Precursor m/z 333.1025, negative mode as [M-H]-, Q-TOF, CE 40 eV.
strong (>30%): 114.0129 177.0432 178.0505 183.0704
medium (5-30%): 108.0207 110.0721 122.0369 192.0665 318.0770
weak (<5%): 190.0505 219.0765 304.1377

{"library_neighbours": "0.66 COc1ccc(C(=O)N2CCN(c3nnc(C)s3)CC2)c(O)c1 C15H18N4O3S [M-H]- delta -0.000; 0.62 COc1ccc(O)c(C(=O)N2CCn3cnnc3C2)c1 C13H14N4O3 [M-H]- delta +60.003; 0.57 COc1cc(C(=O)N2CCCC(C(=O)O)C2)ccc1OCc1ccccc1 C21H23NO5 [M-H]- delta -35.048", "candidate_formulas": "C15H18N4O3S (-0.6 ppm), C11H22F3N2O2PS (+1.8 ppm), C17H19ClN2O3 (+4.1 ppm), C14H23ClN2O3S (-6.0 ppm), C8H18F3N6O3P (-9.7 ppm); 76 CHNOPSFCl formulas within 10 ppm", "formula": "C15H18N4O3S", "fragments": "183.0704 C7H11N4S-; 178.0505 C9H8NO3-; 114.0129 C3H4N3S-", "groups": "amide, phenol, methoxy, benzene ring, piperazine", "smiles": "COc1cccc(C(=O)N2CCN(c3nnc(C)s3)CC2)c1O"}
